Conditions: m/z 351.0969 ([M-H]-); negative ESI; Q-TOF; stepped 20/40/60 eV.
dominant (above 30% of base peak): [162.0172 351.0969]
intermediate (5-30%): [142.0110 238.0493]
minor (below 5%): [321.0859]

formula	C17H15F3N2O3
fragments	321.0859 C16H12F3N2O2-, 238.0493 C12H7F3NO-, 162.0172 C6H3F3NO-, 142.0110 C6H2F2NO-
smiles	O=C(NC1CCOC1)c1ccc(Oc2ccc(C(F)(F)F)cn2)cc1
